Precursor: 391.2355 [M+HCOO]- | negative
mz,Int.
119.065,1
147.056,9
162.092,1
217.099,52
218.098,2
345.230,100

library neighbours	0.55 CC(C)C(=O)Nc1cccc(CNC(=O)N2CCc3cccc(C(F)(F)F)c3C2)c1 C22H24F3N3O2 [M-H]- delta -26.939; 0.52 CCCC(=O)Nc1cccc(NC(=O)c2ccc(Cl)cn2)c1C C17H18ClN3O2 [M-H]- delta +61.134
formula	C19H30N4O2
fragments	345.230 C19H29N4O2-; 217.099 C12H13N2O2-; 147.056 C8H7N2O-
neutral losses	CH2O2 (formic acid from the adduct) to 345.230
smiles	CC(C)C(=O)Nc1cccc(CNC(=O)N2CCCC(N(C)C)C2)c1
instrument	Bruker timsTOF Pro 2
collision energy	stepped 20/40/60 eV
ccs	199.3
